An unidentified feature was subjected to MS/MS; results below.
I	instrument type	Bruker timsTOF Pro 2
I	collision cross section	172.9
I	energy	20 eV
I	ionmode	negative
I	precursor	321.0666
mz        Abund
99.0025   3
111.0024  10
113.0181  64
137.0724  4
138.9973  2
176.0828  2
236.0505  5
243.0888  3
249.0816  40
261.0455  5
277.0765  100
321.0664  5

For [M-H]- the neutral molecule weighs 321.0666 + 1.0073 = 322.0739.
Considering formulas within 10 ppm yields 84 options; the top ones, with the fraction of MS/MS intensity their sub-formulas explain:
C8H17F2N2O7P -0.8 ppm, 64%
C13H14N4O4S +0.9 ppm, 100%
C10H18ClF3N2O2S +2.8 ppm, 88%
C13H14N4O4S (+0.9 ppm, RDBE 9) gives the best fit to the product ions.
Top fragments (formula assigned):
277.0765 C12H13N4O2S-, loss of carbon dioxide (CO2)
261.0455 C11H9N4O2S-, loss of C2H4O2
249.0816 C11H13N4OS-, loss of C2O3
137.0724 C7H9N2O-, loss of C6H4N2O3S
113.0181 C4H5N2S-, loss of C9H8N2O4
111.0024 C4H3N2S-, loss of C9H10N2O4
Pieces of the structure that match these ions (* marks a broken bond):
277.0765 *c1csc(CNC(=O)c2c(C)c(C)nn(C)c2=O)n1
137.0724 *c1c(C)c(C)nn(C)c1=O
113.0181 *NCc1nc(*)cs1
111.0024 *NCc1nc(*)cs1
The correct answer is 2-{[(2,5,6-trimethyl-3-oxo-2,3-dihydropyridazin-4-yl)formamido]methyl}-1,3-thiazole-4-carboxylic acid, C13H14N4O4S, SMILES Cc1nn(C)c(=O)c(C(=O)NCc2nc(C(=O)O)cs2)c1C.
